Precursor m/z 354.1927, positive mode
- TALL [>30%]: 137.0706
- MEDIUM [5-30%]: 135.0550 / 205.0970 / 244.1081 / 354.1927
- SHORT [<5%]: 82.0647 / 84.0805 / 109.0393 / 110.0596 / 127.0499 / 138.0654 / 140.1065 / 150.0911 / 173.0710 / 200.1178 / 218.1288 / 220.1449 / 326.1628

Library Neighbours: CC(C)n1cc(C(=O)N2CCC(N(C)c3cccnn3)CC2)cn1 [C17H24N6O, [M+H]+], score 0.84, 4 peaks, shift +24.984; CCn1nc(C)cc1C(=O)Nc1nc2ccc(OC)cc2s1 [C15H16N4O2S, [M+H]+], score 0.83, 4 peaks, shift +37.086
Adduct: [M+H]+
Formula: C19H23N5O2
Precursor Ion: C19H24N5O2+
Smiles: CCn1nc(C)cc1C(=O)N1CCC(n2c(=O)[nH]c3ccccc32)CC1
Instrument: Orbitrap ID-X
Collision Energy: NCE 30%
